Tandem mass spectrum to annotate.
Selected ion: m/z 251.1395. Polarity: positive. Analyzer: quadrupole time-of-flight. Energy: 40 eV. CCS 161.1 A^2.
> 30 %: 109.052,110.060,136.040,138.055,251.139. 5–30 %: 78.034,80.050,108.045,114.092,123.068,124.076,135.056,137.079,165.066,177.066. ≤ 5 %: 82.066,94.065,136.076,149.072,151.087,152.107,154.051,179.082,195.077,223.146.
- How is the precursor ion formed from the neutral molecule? [M+H]+
- Predicted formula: C13H18N2O3
- Annotation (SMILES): Cn1ccc(C(=O)N2CCOC(C)(C)C2)cc1=O
